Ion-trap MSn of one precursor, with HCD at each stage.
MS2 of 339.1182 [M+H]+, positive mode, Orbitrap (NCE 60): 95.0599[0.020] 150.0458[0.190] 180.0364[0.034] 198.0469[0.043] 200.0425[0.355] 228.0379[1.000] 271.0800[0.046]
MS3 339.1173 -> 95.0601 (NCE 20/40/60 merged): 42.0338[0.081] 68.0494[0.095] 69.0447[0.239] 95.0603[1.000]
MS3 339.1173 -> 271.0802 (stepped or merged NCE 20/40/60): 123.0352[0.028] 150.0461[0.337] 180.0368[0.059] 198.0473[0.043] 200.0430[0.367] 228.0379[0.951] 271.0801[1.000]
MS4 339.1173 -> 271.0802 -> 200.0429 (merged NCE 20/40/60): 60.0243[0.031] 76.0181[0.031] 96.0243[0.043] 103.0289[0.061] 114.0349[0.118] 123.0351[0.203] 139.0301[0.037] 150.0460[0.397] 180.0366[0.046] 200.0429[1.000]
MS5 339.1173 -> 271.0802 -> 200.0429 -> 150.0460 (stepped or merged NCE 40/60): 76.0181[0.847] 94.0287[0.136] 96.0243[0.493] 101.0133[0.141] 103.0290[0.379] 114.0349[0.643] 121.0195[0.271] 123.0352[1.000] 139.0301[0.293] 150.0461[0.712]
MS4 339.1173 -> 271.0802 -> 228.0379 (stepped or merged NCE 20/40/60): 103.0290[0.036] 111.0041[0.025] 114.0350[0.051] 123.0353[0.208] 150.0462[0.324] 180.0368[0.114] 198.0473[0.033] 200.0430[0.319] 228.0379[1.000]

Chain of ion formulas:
C14H14F3N6O+ -(C9H7F3N4O)-> C5H7N2+
C14H14F3N6O+ -(C3H4N2)-> C11H10F3N4O+ -(C3H5NO)-> C8H5F3N3+ -(CF2)-> C7H5FN3+
C14H14F3N6O+ -(C3H4N2)-> C11H10F3N4O+ -(C2H5N)-> C9H5F3N3O+
What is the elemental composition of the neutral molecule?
C14H13F3N6O
SMILES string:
Cn1nc(C(F)(F)F)c2cc(C(=O)NCCn3cccn3)cnc21
